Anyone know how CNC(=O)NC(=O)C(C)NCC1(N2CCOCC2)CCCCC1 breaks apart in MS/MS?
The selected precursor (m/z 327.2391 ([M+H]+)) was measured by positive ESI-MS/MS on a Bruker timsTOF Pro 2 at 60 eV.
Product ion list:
95.086 100 C7H11+
67.055 26 C5H7+
100.076 21 C5H10NO+
93.070 16 C7H9+
138.128 16 C9H16N+
88.076 14 C4H10NO+
182.154 6 C11H20NO+
CCS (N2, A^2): 179.1
